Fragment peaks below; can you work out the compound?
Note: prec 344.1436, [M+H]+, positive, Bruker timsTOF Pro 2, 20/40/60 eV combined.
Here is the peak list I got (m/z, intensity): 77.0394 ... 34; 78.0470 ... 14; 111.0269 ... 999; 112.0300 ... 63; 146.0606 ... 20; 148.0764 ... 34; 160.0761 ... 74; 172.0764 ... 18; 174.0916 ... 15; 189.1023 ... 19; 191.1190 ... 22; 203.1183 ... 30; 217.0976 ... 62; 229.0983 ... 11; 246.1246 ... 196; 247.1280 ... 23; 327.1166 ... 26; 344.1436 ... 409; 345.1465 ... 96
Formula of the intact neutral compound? C18H21N3O2S. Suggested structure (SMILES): Cc1cscc1CNC(=O)N1CC2CC(C1)c1cccc(=O)n1C2.
